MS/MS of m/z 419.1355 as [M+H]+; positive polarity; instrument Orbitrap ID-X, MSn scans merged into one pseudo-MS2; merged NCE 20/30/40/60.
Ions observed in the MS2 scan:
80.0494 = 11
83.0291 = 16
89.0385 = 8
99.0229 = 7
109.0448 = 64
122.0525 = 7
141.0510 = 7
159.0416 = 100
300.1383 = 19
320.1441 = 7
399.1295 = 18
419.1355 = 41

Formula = C17H21F3N4O3S
Smiles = Cn1c(C2CCN(S(C)(=O)=O)CC2)nn(Cc2cccc(C(F)(F)F)c2)c1=O
